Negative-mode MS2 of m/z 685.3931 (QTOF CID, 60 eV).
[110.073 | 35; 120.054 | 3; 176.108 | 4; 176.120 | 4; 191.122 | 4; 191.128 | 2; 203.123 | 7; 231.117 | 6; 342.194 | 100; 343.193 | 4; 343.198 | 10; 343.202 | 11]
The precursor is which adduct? [2M-H]-. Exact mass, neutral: 343.2008. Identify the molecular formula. C18H25N5O2. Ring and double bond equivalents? 9. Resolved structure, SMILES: n1(C)nc(C)cc1NC(=O)CNc1ccc(C(=O)NC(C)(C)C)cc1. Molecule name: N-tert-butyl-4-({[(1,3-dimethyl-1H-pyrazol-5-yl)carbamoyl]methyl}amino)benzamide.
